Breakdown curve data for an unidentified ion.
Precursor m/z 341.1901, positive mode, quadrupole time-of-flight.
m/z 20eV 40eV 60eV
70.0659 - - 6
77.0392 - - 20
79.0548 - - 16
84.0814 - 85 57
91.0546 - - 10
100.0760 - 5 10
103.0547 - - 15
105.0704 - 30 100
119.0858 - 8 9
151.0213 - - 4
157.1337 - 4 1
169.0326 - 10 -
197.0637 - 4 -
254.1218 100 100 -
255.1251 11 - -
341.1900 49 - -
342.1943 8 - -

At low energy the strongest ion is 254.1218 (C13H20NO2S+), but at high energy 105.0704 (C8H9+) outgrows it.
Question: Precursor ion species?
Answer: [M+H]+
Question: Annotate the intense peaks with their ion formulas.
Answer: 254.1218 C13H20NO2S+; 105.0704 C8H9+; 103.0547 C8H7+; 100.0760 C5H10NO+; 84.0814 C5H10N+; 77.0392 C6H5+
Question: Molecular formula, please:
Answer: C17H28N2O3S
Question: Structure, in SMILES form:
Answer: CCN(CCS(=O)(=O)c1cc(C)ccc1C)CC(=O)NC(C)C
Question: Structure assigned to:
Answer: 2-{[2-(2,5-dimethylbenzenesulfonyl)ethyl](ethyl)amino}-N-(propan-2-yl)acetamide
